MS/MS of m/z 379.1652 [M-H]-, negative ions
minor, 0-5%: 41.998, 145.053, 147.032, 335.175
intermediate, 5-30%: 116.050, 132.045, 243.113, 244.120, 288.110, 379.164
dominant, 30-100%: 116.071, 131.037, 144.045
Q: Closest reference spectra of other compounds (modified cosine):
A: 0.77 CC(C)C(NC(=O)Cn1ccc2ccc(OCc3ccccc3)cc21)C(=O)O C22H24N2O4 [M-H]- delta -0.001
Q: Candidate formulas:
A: C11H26F2N4O8 (+1.6 ppm), C15H29FN4O2S2 (+2.3 ppm), C20H26F2N2OS (-2.4 ppm), C14H25F5N2O4 (-2.6 ppm), C22H24N2O4 (-3.0 ppm); 41 CHNOPSFCl formulas within 5 ppm
Q: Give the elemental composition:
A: C22H24N2O4
Q: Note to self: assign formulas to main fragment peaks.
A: 288.110 C15H16N2O4-; 244.120 C14H16N2O2-; 243.113 C14H15N2O2-; 144.045 C9H6NO-; 132.045 C8H6NO-; 131.037 C8H5NO-; 116.071 C5H10NO2-; 116.050 C8H6N-
Q: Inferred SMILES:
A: CC(C)C(NC(=O)Cn1ccc2cc(OCc3ccccc3)ccc21)C(=O)O
Q: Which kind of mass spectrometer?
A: Orbitrap ID-X, MSn scans merged into one pseudo-MS2
Q: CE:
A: merged NCE 20/30/40/60
